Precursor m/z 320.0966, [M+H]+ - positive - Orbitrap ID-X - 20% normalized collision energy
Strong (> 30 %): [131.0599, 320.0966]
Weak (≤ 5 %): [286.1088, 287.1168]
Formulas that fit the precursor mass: C17H13N5S (+0.5 ppm), C13H18FNO5S (+1.1 ppm), C10H19F2NO6S (-2.5 ppm), C16H17NO4S (+4.7 ppm); 26 CHNOPSFCl formulas within 5 ppm. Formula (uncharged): C17H13N5S. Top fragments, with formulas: 131.0599 C8H7N2+. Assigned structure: c1cncc(-c2ccc(SCc3cn4ccccc4n3)nn2)c1. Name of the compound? 3-[({imidazo[1,2-a]pyridin-2-yl}methyl)sulfanyl]-6-(pyridin-3-yl)pyridazine.
